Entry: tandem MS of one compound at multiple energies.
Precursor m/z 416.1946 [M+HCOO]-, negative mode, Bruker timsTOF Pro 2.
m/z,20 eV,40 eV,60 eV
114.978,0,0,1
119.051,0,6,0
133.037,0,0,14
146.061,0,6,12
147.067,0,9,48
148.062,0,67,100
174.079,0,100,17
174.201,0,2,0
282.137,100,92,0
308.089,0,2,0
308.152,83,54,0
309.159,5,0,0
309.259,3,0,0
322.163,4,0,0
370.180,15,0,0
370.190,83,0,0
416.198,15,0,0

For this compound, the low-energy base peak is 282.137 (C15H16N5O-) and the high-energy base peak is 148.062 (C6H6N5-).
Neutral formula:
C19H25N5O3
SMILES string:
COc1ccccc1CCN(C)c1ncnc2c1ncn2C(CO)C(C)O
